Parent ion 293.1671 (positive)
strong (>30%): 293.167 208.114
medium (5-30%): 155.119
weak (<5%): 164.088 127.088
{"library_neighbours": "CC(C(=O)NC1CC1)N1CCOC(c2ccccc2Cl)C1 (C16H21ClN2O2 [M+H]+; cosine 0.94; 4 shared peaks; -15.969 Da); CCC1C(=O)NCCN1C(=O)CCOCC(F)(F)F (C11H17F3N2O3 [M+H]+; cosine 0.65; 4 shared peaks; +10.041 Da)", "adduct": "[M+H]+", "formula": "C16H21FN2O2", "groups": "amide, tertiary amine, benzene ring, morpholine, aryl fluoride", "smiles": "CC(C(=O)NC1CC1)N1CCOC(c2cccc(F)c2)C1", "instrument": "Bruker timsTOF Pro 2", "collision_energy": "20 eV"}
